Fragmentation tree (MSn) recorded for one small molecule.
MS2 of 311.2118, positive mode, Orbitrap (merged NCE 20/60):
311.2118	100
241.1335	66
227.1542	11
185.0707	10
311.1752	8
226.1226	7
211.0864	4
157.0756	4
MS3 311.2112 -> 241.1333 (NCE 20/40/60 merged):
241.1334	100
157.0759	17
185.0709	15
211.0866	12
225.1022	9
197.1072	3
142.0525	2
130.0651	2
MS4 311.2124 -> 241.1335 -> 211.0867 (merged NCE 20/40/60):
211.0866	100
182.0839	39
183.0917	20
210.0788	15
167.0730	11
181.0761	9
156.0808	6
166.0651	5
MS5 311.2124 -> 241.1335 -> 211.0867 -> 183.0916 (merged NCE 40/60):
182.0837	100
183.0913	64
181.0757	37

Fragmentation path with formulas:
C20H27N2O+ -(C5H10)-> C15H17N2O+ -(C2H6)-> C13H11N2O+ -(CO)-> C12H11N2+
Name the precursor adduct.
[M+H]+
What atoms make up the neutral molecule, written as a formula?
C20H26N2O
What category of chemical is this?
Quinolines and derivatives / Benzoquinolines
Suggested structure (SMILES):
CCCCCNc1c2c(nc3ccccc13)CC(C)(C)CC2=O
